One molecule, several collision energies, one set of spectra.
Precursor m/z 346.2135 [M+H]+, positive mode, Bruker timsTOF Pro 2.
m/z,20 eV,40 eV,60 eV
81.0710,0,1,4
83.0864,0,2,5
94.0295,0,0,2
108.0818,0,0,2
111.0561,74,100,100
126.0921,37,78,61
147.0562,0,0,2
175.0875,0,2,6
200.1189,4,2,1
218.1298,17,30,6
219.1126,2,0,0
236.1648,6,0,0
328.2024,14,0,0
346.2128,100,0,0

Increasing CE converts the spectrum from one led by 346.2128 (C19H28N3O3+) to one led by 111.0561 (C5H7N2O+).
1. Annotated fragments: 328.2024 C19H26N3O2+; 218.1298 C12H16N3O+; 126.0921 C7H12NO+; 111.0561 C5H7N2O+
2. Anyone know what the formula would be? C19H27N3O3
3. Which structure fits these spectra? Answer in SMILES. C(=O)(Nc1cnccc1O)C1CCC(NC(=O)CC2CCCC2)CC1
